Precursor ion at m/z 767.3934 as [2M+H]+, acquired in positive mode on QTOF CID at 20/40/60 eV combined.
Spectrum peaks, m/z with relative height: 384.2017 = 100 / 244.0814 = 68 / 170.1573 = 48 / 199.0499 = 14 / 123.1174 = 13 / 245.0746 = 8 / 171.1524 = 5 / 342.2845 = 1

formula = C18H24F3N5O
smiles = C(C)(CO)(NCc1nnnn1-c1ccc(C(F)(F)F)cc1)C1CCCCC1
